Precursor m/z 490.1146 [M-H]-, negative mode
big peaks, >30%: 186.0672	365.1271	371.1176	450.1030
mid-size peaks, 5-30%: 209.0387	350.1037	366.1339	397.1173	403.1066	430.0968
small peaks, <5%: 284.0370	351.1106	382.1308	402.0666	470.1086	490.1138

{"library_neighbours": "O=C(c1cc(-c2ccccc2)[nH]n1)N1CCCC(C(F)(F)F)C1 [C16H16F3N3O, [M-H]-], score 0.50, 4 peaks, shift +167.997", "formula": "C22H20F3N5O3S", "precursor_ion": "C22H19F3N5O3S-", "fragments": "470.1086 C22H18F2N5O3S-, 450.1030 C22H17FN5O3S-, 430.0968 C22H16N5O3S-", "class": "Quinolines and derivatives / Quinolones and derivatives", "groups": "lactam, sulfone, aniline nitrogen, benzene ring, pyrimidine, trifluoromethyl", "smiles": "CS(=O)(=O)c1cccc(CNc2nc(Nc3ccc4c(c3)CCC(=O)N4)ncc2C(F)(F)F)c1", "instrument": "Orbitrap ID-X", "collision_energy": "NCE 45"}
